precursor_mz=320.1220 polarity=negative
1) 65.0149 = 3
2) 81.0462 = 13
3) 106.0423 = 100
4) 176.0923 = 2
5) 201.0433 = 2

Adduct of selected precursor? [M-H]-. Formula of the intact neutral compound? C16H17F2N3O2. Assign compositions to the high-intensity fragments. 81.0462 C4H5N2-. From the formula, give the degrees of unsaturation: 9. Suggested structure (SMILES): c1(C)[nH]ncc1C(=O)NC1(c2ccc(F)cc2F)CCOCC1. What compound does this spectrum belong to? N-[4-(2,4-difluorophenyl)oxan-4-yl]-5-methyl-1H-pyrazole-4-carboxamide. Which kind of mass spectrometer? Bruker timsTOF Pro 2. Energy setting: 40 eV. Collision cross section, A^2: 176.1.
